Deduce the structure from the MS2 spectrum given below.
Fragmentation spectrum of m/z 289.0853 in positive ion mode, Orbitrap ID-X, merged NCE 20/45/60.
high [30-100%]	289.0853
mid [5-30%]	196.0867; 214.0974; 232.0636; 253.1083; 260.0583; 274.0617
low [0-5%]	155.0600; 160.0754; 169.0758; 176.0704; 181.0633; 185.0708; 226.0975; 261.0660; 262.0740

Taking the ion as [M+H]+, the neutral mass is 289.0853 - 1.0073 = 288.0780 Da.
Accurate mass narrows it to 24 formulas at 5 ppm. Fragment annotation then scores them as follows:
C9H10F2N6O3 -0.8 ppm, 93%
C14H13ClN4O +0.8 ppm, 98%
C13H13N4O2P +1.4 ppm, 93%
C12H9FN6O2 +3.2 ppm, 61%
Fragment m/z 253.1083 (C14H13N4O+) is derivable from C14H13ClN4O only; C9H10F2N6O3 lacks the atoms for it.
best_formula=C14H13ClN4O ppm_error=+0.8 rdbe=10
The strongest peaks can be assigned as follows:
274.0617 C13H11ClN4O+, loss of a methyl radical (CH3)
260.0583 C13H11ClN3O+, loss of CH3N
253.1083 C14H13N4O+, loss of hydrogen chloride (ClH)
232.0636 C12H11ClN3+, loss of C2H3NO
196.0867 C12H10N3+, loss of C2H4ClNO
Cleaved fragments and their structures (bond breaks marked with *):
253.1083 *c1ncc2c(n1)N(C)c1ccc(C)cc1C(=O)N2C
232.0636 *c1cc(C)ccc1N(C)c1nc(Cl)ncc1*
Record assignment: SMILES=Cc1ccc2c(c1)C(=O)N(C)c1cnc(Cl)nc1N2C; formula=C14H13ClN4O
